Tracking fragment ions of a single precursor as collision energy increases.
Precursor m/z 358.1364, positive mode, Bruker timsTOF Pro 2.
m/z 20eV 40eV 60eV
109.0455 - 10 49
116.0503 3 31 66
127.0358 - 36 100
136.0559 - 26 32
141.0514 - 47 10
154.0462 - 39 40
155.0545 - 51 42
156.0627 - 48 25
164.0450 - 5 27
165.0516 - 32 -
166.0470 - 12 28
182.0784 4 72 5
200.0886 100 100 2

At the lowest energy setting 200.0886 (C10H12F2NO+) is the base peak; at the highest, 127.0358 (C7H5F2+) is.
Precursor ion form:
[M+H]+
Label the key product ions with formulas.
200.0886 C10H12F2NO+, 182.0784 C10H10F2N+, 166.0470 C9H6F2N+, 165.0516 C10H7F2+, 156.0627 C8H8F2N+, 155.0545 C8H7F2N+, 154.0462 C8H6F2N+, 141.0514 C8H7F2+
Which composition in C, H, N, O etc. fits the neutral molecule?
C19H17F2N3O2
Please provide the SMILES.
N#Cc1cccc(CNC(=O)N2CCOC(c3ccc(F)c(F)c3)C2)c1
